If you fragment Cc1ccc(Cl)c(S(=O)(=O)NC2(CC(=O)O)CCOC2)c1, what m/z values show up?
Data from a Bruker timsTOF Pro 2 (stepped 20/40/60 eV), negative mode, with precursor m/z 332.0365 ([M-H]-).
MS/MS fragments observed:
ABUNDANT, over 30%: m/z 203.9891
LESS ABUNDANT, 5 to 30%: m/z 77.9656; 104.0510; 140.0277; 332.0369
